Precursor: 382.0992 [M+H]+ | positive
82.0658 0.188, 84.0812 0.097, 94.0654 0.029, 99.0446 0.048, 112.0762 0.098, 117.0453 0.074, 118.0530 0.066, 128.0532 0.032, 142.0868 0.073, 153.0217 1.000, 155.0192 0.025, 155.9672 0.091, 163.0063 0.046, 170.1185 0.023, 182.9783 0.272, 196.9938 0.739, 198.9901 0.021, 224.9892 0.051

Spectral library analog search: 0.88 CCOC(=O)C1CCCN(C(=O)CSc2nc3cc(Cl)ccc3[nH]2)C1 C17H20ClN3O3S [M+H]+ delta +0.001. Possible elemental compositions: C11H19ClF3N3O6 (+1.2 ppm), C17H20ClN3O3S (+1.4 ppm), C21H17FNO3P (-2.8 ppm), C12H20FN5O4S2 (-5.6 ppm), C11H25ClNO9P (-9.5 ppm); 155 CHNOPSFCl formulas within 10 ppm. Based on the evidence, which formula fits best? C17H20ClN3O3S. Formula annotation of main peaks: 196.9938 C8H6ClN2S+, 182.9783 C7H4ClN2S+, 153.0217 C7H6ClN2+, 112.0762 C6H10NO+, 82.0658 C5H8N+. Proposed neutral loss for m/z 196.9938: C9H15NO3. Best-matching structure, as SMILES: CCOC(=O)C1CCN(C(=O)CSc2nc3ccc(Cl)cc3[nH]2)CC1. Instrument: Bruker timsTOF Pro 2. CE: 60 eV. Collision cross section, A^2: 195.3.
